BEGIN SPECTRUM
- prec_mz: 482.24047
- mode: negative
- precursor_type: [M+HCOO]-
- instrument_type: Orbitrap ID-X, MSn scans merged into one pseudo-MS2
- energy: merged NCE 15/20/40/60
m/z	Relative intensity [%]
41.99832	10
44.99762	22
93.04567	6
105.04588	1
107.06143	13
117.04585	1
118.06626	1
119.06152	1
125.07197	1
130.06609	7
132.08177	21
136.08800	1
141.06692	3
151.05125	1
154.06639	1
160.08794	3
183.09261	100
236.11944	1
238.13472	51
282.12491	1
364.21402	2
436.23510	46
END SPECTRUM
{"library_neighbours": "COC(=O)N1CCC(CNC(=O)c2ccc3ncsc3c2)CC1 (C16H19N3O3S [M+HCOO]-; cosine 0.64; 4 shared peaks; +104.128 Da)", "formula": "C24H31N5O3", "fragments": "436.23510 C24H30N5O3-; 238.13472 C15H16N3-; 132.08177 C9H10N-; 130.06609 C9H8N-; 107.06143 C6H7N2-; 93.04567 C5H5N2-; 44.99762 CHO2-; 41.99832 CNO-", "neutral_losses": "CH2O2 (formic acid from the adduct) to 436.23510", "name": "ETHYL 4-[2-(3-PHENYLPIPERAZIN-1-YL)PYRIDINE-4-AMIDO]PIPERIDINE-1-CARBOXYLATE", "smiles": "O=C(NC1CCN(C(=O)OCC)CC1)c1ccnc(N2CCNC(c3ccccc3)C2)c1"}
